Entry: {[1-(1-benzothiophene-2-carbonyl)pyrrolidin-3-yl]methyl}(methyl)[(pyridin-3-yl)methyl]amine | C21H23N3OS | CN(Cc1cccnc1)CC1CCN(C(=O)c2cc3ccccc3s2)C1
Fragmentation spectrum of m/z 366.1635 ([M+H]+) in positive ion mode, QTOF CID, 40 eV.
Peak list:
{"mz_array": [161.0062,94.0652,92.0495,135.0920,133.0110,230.0633,252.0467], "intensity_array": [100,32,19,8,4,3,3]}
Ion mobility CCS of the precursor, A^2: 183.9
